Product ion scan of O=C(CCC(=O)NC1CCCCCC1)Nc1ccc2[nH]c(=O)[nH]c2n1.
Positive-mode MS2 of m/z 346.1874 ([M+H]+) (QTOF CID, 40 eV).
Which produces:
- tall (30-100%): 100.0400 [C4H6NO2+]
- medium (5-30%): 233.0672 [C10H9N4O3+],205.0728 [C9H9N4O2+],196.1335 [C11H18NO2+],187.0624 [C9H7N4O+],97.1019 [C7H13+],82.0290 [C4H4NO+],72.0447 [C3H6NO+]
- short (0-5%): 158.0613,151.0618 [C6H7N4O+],134.0357 [C6H4N3O+]
CCS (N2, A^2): 194.5
